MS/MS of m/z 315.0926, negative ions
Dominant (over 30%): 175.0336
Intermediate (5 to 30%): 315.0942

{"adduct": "[M-H]-", "neutral_mass": "316.0994", "candidate_formulas": "C15H16N4O2S (+1.5 ppm), C12H14F2N4O4 (+5.0 ppm), C8H19ClFN6O2P (+6.0 ppm), C12H20N4O2S2 (-9.1 ppm), C18H18FO2P (-9.4 ppm); 60 CHNOPSFCl formulas within 10 ppm", "formula": "C15H16N4O2S", "fragments": "175.0336 C9H7N2S-", "groups": "lactam, urea, benzene ring", "smiles": "O=C1CCC(NC(=O)Nc2cc(-c3ccccc3)ns2)CN1", "instrument": "Bruker timsTOF Pro 2", "collision_energy": "20 eV", "ccs": "190.1"}
